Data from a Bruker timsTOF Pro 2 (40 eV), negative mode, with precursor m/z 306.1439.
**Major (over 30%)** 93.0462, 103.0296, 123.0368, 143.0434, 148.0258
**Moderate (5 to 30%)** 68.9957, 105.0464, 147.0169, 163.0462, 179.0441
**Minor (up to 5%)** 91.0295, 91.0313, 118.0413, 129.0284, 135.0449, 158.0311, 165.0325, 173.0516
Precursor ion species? [M-H]-
Which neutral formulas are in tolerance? C13H20F3N3O2 (+1.4 ppm), C18H23ClFN (+2.8 ppm), C10H22ClN7O2 (-3.8 ppm), C16H19F2N3O (+5.1 ppm), C10H21N5O6 (+6.5 ppm); 20 CHNOPSFCl formulas within 10 ppm
What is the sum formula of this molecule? C13H20F3N3O2
Q: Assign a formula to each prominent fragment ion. 148.0258 C5H3F3N2-, 103.0296 C6H3N2-, 93.0462 C5H5N2-
What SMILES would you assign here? CCC(C)(C)NC(=O)Cn1cc(CCO)c(C(F)(F)F)n1
Chemical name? 2-[4-(2-hydroxyethyl)-3-(trifluoromethyl)-1H-pyrazol-1-yl]-N-(2-methylbutan-2-yl)acetamide
